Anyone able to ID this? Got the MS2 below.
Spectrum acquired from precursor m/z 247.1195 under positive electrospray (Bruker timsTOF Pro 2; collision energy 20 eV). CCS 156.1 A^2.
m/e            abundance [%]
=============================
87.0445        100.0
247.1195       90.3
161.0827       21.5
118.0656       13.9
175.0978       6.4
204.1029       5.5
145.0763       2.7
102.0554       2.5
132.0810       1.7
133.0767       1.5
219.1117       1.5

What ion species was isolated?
[M+H]+
Suggest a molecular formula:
C12H14N4O2
Which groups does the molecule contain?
ester; methoxy; benzene ring
Putative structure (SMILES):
c1(-c2nnn(CCC(=O)OC)n2)ccc(C)cc1
Substance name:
methyl 3-[5-(4-methylphenyl)-2H-1,2,3,4-tetrazol-2-yl]propanoate
